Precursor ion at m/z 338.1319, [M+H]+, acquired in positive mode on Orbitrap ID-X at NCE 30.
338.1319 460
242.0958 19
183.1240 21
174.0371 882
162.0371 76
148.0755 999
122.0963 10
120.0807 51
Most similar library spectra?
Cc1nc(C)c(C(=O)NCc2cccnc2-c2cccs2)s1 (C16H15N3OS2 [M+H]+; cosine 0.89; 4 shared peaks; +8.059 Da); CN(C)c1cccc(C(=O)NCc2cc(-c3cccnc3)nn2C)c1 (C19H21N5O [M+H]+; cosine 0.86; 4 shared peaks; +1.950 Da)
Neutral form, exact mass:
337.1249
Formulas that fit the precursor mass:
C9H17F2N9OS (+0.4 ppm), C19H19N3OS (-0.8 ppm), C12H16FN9S (+3.8 ppm), C13H21ClF5NO (+4.3 ppm), C10H19F4N3O5 (-4.3 ppm); 29 CHNOPSFCl formulas within 5 ppm
Best-fit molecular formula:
C19H19N3OS
Deduce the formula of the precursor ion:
C19H20N3OS+
In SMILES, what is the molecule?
CN(C)c1cccc(C(=O)NCc2cccnc2-c2cccs2)c1
